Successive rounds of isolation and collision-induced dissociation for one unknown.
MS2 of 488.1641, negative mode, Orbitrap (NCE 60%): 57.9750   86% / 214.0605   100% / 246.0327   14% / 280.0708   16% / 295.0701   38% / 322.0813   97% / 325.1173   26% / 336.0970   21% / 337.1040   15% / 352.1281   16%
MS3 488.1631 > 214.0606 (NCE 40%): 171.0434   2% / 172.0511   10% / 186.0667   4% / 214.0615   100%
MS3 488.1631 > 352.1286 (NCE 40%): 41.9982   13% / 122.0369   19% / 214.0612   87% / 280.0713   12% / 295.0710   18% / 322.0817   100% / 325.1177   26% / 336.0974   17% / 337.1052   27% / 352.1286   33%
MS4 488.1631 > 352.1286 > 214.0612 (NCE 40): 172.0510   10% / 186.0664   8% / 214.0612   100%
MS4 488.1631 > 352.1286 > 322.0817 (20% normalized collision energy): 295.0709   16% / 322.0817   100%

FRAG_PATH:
C27H26N3O4S- -(C16H18O2S)-> C11H8N3O2-
C27H26N3O4S- -(C8H8S)-> C19H18N3O4- -(C8H10O2)-> C11H8N3O2-
C27H26N3O4S- -(C8H8S)-> C19H18N3O4- -(C2H6)-> C17H12N3O4-
Which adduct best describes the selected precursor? [M-H]-. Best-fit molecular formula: C27H27N3O4S. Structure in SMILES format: COc1ccc(C2C3=C(CCCC3=O)Nc3[nH]c(SCc4ccc(C)cc4)nc(=O)c32)cc1OC.
